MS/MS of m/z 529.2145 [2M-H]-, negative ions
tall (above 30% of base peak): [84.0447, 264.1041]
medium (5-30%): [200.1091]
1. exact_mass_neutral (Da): 265.1114
2. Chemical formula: C14H16FNO3
3. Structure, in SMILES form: c1ccc(CC(C)NC(=O)C2(C(=O)O)CC2)c(F)c1
4. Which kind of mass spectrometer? Bruker timsTOF Pro 2
5. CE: 40 eV
6. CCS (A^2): 223.7
